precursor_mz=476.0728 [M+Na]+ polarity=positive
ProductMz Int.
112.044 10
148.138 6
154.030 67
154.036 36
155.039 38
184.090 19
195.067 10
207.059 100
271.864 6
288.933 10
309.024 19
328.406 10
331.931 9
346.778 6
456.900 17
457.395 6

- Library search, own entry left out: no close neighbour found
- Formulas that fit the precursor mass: C19H20FN3O5S2 (+1.6 ppm), C17H22F2NO7PS (+2.9 ppm), C18H19F4NO6S (-7.4 ppm); 323 CHNOPSFCl formulas within 10 ppm
- Which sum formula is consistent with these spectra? C19H20FN3O5S2
- What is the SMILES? c12c(C)c(C)sc1nc(C(C)OC(=O)CCNS(=O)(=O)c1ccccc1F)[nH]c2=O
- Instrument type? Bruker timsTOF Pro 2
- Energy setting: 60 eV
- Collision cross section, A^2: 206.6
